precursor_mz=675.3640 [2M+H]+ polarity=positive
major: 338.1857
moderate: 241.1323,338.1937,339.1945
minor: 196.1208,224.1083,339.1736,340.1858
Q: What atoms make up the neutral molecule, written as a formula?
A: C20H23N3O2
Q: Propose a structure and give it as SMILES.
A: C1CCc2c(nc3ccc(C)cc3c2C(=O)NC2CCCNC2=O)C1
Q: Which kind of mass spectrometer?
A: Bruker timsTOF Pro 2
Q: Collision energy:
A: 60 eV
